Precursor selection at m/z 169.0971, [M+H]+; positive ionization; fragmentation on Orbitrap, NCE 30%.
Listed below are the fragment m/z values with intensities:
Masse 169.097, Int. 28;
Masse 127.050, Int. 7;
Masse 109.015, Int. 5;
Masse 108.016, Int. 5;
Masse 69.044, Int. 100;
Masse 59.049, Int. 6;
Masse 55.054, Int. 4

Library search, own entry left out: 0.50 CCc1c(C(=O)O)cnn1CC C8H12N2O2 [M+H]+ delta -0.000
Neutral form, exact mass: 168.0899
Formula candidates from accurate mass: C8H12N2O2 (-0.3 ppm)
Anyone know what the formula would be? C8H12N2O2
Best-matching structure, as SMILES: CC(C)C(C(=O)O)n1ccnc1
